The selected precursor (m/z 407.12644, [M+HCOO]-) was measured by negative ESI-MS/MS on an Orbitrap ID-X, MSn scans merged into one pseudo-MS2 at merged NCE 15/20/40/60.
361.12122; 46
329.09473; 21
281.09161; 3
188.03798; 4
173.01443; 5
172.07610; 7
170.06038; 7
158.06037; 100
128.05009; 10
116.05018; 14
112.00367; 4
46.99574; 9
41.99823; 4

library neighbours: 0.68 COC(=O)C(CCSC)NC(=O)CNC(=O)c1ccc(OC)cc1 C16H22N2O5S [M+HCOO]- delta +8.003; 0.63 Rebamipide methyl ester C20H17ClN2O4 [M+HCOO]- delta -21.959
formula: C18H22N2O4S
fragments: 361.12122 C18H21N2O4S-, 329.09473 C17H17N2O3S-, 158.06037 C10H8NO-, 128.05009 C9H6N-, 116.05018 C8H6N-
diagnostic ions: 41.99823 = cyanate
class: Carboxylic acids and derivatives / Amino acids, peptides, and analogues
groups: ester, amide, ketone, methoxy, thioether, benzene ring, indole
smiles: C(C)(=O)c1cn(CC(=O)NC(CCSC)C(=O)OC)c2ccccc12
